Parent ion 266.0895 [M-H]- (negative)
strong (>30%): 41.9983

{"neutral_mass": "267.0968", "candidate_formulas": "C10H13N5O4 (+0.1 ppm), C11H9N9 (-4.9 ppm), C5H13F4N5O3 (+5.0 ppm); 8 CHNOPSFCl formulas within 5 ppm", "formula": "C10H13N5O4", "precursor_ion": "C10H12N5O4-", "class": "Pyrimidine nucleosides / Pyrimidine 2,3-dideoxyribonucleosides", "smiles": "Cc1cn(C2CC(N=[N+]=[N-])C(CO)O2)c(=O)[nH]c1=O", "name": "zidovudine [azt]", "instrument": "Orbitrap ID-X", "collision_energy": "NCE 60%"}
